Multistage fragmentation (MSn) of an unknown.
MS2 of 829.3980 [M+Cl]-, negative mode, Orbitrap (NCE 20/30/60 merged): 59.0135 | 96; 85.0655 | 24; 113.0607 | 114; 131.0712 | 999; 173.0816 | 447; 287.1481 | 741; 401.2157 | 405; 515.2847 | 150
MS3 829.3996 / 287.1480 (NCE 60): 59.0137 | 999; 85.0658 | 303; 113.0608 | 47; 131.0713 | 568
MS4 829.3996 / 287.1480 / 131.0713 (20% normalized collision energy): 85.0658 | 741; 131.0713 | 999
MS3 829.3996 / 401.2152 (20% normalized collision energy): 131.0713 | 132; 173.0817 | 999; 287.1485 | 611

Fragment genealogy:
C38H66ClO17-, minus C24H43ClO11 gives C14H23O6-, minus C8H12O3 gives C6H11O3-
C38H66ClO17-, minus C18H33ClO9 gives C20H33O8-
Give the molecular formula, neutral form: C38H66O17
Can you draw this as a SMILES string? O(CC(O)C(O)C(O)C(O)CO)C(=O)C(OC(=O)C(OC(=O)C(OC(=O)C(OC(=O)C(OC(C)=O)C(C)CC)C(C)CC)C(C)CC)C(C)CC)C(C)CC
